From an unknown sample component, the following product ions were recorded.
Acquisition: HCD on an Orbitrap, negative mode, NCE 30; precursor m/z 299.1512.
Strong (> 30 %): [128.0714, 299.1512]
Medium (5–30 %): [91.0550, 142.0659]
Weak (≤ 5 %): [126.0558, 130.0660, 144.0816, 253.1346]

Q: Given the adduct [M-H]-, what is the neutral mass? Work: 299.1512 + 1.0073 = 300.1585 Da.
Filtering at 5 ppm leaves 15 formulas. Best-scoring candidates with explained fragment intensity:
C16H20N4O2 -0.5 ppm, 100%
C8H24N6O4S +1.7 ppm, 71%
C13H21FN4O3 -4.3 ppm, 90%
C9H17FN10O +4.6 ppm, 24%
C16H20N4O2 (-0.5 ppm, RDBE 9) gives the best fit to the product ions.
Peak-by-peak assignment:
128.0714 C6H10NO2-, loss of C10H9N3
126.0558 C6H8NO2-, loss of C10H11N3
91.0550 C7H7-, loss of C9H12N4O2
Fragments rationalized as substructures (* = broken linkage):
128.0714 *N1CCCCC1C(=O)O
126.0558 *N1CCCCC1C(=O)O
91.0550 *Cc1ccccc1
Final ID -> O=C(O)C1CCCCN1Cc1cn(Cc2ccccc2)nn1 | C16H20N4O2
